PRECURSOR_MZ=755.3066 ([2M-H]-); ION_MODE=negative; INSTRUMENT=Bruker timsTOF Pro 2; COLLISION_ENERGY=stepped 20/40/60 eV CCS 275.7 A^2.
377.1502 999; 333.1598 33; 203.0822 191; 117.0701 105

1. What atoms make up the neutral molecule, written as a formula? C22H22N2O4
2. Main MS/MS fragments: 377.1502 C22H21N2O4-, 333.1598 C21H21N2O2-, 203.0822 C11H11N2O2-, 117.0701 C9H9-
3. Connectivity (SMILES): O=C(O)C1CN(C(=O)c2cccc(N3CCCC3=O)c2)CC1c1ccccc1
